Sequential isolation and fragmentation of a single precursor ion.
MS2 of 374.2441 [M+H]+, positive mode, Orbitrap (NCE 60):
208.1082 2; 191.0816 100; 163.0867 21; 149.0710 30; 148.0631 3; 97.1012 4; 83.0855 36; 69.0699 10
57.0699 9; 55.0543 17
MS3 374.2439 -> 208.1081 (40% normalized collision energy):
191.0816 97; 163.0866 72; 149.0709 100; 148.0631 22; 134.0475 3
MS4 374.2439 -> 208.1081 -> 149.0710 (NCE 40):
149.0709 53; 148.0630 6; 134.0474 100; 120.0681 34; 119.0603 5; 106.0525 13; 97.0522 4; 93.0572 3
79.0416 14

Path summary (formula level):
C21H32N3O3+ -(C11H18O)-> C10H14N3O2+ -(C2H5NO)-> C8H9N2O+
1. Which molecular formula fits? C21H31N3O3
2. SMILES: COc1ccc2c(c1)n(CCN)c(=O)n2C(=O)C1CC(C)CCC1C(C)C
